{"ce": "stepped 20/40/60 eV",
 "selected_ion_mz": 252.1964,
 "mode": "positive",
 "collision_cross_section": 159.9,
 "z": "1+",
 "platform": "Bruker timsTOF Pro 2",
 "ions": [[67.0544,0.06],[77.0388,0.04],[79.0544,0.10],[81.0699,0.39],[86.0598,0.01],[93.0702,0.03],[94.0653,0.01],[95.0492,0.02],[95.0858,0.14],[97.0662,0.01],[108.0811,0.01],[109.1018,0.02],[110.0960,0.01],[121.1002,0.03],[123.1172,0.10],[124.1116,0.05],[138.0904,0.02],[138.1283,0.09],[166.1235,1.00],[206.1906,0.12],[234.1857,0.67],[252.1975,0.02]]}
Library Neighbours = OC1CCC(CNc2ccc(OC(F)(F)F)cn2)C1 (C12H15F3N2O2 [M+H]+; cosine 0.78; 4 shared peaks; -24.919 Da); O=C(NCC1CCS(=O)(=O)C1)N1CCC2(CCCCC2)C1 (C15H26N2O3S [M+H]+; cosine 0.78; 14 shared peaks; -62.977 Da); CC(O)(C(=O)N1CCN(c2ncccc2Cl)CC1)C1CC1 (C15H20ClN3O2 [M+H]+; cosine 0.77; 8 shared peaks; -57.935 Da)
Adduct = [M+H]+
Candidate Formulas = C8H25N7S (-0.4 ppm), C12H26FNO3 (-2.2 ppm), C15H25NO2 (+2.4 ppm), C8H22FN7O (+8.5 ppm); 5 CHNOPSFCl formulas within 10 ppm
Formula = C15H25NO2
Groups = amide; alcohol; piperidine
Smiles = CC(O)(C(=O)N1CCC2(CCCC2)CC1)C1CC1
